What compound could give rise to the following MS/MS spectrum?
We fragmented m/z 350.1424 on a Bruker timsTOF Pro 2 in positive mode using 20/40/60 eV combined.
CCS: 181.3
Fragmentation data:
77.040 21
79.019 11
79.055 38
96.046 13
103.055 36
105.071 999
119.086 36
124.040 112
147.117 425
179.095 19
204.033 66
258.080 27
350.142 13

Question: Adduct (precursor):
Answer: [M+H]+
Question: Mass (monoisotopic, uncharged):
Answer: 349.1348
Question: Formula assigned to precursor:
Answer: C18H24NO4S+
Question: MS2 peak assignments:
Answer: 147.117 C11H15+, 124.040 C6H6NO2+, 105.071 C8H9+
Question: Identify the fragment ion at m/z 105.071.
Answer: C8H9+
Question: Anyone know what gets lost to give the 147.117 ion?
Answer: C7H9NO4S
Question: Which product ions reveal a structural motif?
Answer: 77.040 = phenyl
Question: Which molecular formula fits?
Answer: C18H23NO4S
Question: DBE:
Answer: 8
Question: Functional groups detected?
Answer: amide; benzene ring; furan
Question: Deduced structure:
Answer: Cc1ccccc1C(NC(=O)c1ccc(CS(C)(=O)=O)o1)C(C)C
